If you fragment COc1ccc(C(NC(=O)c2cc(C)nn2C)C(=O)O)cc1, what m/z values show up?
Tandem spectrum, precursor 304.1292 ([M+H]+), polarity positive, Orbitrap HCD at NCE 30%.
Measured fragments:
97.0761 17 C5H9N2+
123.0554 13 C6H7N2O+
137.0598 28 C8H9O2+
140.0820 100 C6H10N3O+
162.0552 8 C9H8NO2+
165.0548 97 C9H9O3+
258.1240 81 C14H16N3O2+
304.1298 30 C15H18N3O4+
